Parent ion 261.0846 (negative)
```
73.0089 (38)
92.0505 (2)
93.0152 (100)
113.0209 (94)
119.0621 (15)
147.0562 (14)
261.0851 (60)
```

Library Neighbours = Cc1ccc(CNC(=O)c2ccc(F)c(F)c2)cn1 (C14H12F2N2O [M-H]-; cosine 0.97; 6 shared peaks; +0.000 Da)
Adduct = [M-H]-
Formula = C14H12F2N2O
Rdbe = 9
Smiles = Cc1ccc(CNC(=O)c2cc(F)cc(F)c2)cn1
Name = 3,5-difluoro-N-[(6-methylpyridin-3-yl)methyl]benzamide
Instrument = Bruker timsTOF Pro 2
Collision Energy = 20/40/60 eV combined
Ccs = 159.7
